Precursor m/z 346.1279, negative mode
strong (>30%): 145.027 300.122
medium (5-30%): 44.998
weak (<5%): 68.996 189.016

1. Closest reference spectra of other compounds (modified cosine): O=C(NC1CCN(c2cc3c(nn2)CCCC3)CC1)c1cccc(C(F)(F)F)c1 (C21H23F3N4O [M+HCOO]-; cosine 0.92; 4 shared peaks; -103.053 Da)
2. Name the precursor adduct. [M+HCOO]-
3. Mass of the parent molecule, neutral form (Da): 301.1290
4. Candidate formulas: C10H24NO7P (+2.2 ppm), C15H18F3NO2 (+2.4 ppm), C9H20FN3O7 (+3.9 ppm), C13H23N3OS2 (+4.8 ppm); 16 CHNOPSFCl formulas within 5 ppm
5. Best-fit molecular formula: C15H18F3NO2
6. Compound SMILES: CC1(CNC(=O)c2cccc(C(F)(F)F)c2)CCOCC1
7. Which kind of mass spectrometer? Orbitrap ID-X, MSn scans merged into one pseudo-MS2
8. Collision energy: merged NCE 15/20/40/60
